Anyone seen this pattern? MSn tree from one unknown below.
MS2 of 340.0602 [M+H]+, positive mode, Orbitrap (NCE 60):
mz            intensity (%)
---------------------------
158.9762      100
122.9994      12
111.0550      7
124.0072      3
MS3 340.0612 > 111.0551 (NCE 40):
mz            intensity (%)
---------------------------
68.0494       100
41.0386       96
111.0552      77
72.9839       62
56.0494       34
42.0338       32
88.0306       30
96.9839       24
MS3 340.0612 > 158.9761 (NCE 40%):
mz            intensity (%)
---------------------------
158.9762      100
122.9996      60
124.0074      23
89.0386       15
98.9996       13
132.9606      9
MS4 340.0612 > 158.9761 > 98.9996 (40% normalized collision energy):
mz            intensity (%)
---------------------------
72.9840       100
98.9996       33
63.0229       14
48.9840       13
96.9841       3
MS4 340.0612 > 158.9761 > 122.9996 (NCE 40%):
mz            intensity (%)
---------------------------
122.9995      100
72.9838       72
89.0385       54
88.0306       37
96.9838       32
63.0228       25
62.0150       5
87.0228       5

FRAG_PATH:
C15H16Cl2N3O2+ -(C10H9Cl2NO)-> C5H7N2O+
C15H16Cl2N3O2+ -(C8H11N3O2)-> C7H5Cl2+ -(C2HCl)-> C5H4Cl+
C15H16Cl2N3O2+ -(C8H11N3O2)-> C7H5Cl2+ -(ClH)-> C7H4Cl+
FORMULA: C15H15Cl2N3O2
SMILES: CCN(Cc1ccc(Cl)c(Cl)c1)C(=O)c1ccnc(OC)n1
